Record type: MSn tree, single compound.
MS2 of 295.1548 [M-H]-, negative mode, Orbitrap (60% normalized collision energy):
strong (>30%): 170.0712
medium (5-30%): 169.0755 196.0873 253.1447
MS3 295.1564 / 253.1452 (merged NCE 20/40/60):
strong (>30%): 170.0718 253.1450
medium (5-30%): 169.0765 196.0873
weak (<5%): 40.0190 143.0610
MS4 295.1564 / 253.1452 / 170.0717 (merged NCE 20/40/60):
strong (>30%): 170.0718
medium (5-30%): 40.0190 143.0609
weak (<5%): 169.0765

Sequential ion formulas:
C17H19N4O-, minus C2H2O gives C15H17N4-, minus C5H9N gives C10H8N3-
Q: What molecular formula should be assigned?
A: C17H20N4O
Q: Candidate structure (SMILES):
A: c1ccccc1-c1cc(NC2CCN(C(C)=O)CC2)ncn1
Q: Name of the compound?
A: 1-{4-[(6-phenylpyrimidin-4-yl)amino]piperidin-1-yl}ethan-1-one
